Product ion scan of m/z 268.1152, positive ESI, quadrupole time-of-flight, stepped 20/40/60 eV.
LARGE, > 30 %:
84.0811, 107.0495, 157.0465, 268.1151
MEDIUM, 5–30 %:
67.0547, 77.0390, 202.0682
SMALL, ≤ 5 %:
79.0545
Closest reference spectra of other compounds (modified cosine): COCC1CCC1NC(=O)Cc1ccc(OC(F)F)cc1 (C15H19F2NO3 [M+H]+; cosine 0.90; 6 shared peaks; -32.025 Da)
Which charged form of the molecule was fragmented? [M+H-H2O]+
Formula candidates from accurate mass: C14H17F2NO3 (+2.9 ppm), C8H18F2N5O2P (+6.6 ppm), C8H20ClN5O4 (-6.6 ppm), C9H20FN3O4S (+9.2 ppm); 26 CHNOPSFCl formulas within 10 ppm
Candidate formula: C14H17F2NO3
Degree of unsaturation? 6
Structure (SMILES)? O=C(Cc1ccc(OC(F)F)cc1)NCC1(O)CCC1
